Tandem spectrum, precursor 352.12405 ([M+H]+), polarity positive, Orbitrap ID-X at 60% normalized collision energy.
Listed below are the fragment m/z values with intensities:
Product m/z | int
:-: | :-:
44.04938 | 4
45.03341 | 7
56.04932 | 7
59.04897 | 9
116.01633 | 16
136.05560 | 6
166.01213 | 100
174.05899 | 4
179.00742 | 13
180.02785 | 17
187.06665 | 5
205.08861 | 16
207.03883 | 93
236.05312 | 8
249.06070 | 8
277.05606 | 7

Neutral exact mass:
351.1165
Any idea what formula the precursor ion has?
C15H19FN5O2S+
Interpret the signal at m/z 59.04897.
C3H7O+
How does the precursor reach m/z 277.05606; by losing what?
C3H9NO
Give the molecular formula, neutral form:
C15H18FN5O2S
IHD?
9
Substructures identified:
amide, methoxy, aniline nitrogen, thioether, benzene ring, aryl fluoride
Canonical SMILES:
COCCNC(=O)CSc1nnc2n1CCN2c1ccc(F)cc1
